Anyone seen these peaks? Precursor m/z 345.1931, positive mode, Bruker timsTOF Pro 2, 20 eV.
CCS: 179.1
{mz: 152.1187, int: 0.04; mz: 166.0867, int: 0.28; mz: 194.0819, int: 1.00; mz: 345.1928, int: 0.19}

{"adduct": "[M+H]+", "neutral_mass": "344.1848", "formula": "C18H24N4O3", "precursor_ion": "C18H25N4O3+", "smiles": "Cc1ccn(CC(C)(O)C(=O)N2CCC(c3ncc[nH]3)CC2)c(=O)c1"}
